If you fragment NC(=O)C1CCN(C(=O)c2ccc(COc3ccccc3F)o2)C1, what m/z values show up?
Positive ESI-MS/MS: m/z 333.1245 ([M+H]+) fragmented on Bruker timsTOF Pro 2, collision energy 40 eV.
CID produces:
108.021	100
81.034	39	C5H5O+
193.098	38
163.057	35	C10H8FO+
176.072	26
80.026	24	C5H4O+
177.078	24	C10H11NO2+
124.040	20
Collision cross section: 176.9
